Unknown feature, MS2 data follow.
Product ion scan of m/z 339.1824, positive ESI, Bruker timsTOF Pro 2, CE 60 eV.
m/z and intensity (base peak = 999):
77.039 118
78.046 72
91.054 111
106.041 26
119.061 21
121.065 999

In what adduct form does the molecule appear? [M+H]+. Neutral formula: C19H22N4O2. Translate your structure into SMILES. n1(CCCNC(=O)NCc2ccc(OC)cc2)cnc2ccccc21.
